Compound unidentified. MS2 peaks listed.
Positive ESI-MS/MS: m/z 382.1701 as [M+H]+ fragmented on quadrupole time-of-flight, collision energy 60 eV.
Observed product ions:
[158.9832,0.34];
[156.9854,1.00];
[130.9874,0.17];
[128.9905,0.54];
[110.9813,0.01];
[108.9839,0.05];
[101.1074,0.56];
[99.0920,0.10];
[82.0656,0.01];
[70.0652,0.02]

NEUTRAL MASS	381.1619
FRAGMENTS	156.9854 C7H3ClFO+, 128.9905 C6H3ClF+, 108.9839 C6H2Cl+, 101.1074 C5H13N2+, 99.0920 C5H11N2+
FORMULA	C19H25ClFN3O2
RDBE	8
GROUPS	amide, tertiary amine, benzene ring, piperidine, piperazine, aryl fluoride, aryl chloride
SMILES	CN1CCN(C(=O)CC2CCN(C(=O)c3ccc(F)c(Cl)c3)CC2)CC1
